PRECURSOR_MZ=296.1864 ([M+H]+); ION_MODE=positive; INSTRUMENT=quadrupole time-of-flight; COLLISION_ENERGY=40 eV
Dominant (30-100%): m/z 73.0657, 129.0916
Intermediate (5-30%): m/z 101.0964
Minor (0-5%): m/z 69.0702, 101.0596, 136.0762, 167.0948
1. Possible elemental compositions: C16H25NO4 (+2.6 ppm), C11H26ClN5O2 (+5.5 ppm), C13H29NO4S (-8.8 ppm); 14 CHNOPSFCl formulas within 10 ppm
2. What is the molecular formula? C16H25NO4
3. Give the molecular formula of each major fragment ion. 136.0762 C8H10NO+; 129.0916 C7H13O2+; 101.0964 C6H13O+; 73.0657 C4H9O+; 69.0702 C5H9+
4. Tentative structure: COC(=O)C(C)(C)CCN1CCOC(c2ccc(C)o2)C1
